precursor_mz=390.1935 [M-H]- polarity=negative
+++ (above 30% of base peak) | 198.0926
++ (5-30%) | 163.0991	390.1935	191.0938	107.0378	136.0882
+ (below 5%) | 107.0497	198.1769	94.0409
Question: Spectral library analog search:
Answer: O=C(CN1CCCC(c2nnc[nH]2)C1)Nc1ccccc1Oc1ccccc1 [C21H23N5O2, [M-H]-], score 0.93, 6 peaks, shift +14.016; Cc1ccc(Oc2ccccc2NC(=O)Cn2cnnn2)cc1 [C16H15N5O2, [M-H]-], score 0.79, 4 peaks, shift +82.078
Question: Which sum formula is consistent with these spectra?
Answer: C22H25N5O2
Question: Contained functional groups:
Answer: amide; tertiary amine; benzene ring; piperidine
Question: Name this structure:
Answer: N-[2-(4-methylphenoxy)phenyl]-2-[3-(4H-1,2,4-triazol-3-yl)piperidin-1-yl]acetamide
Question: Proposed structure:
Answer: Cc1ccc(Oc2ccccc2NC(=O)CN2CCCC(c3nnc[nH]3)C2)cc1
Question: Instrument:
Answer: Bruker timsTOF Pro 2
Question: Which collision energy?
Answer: 20/40/60 eV combined
Question: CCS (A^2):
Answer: 191.3
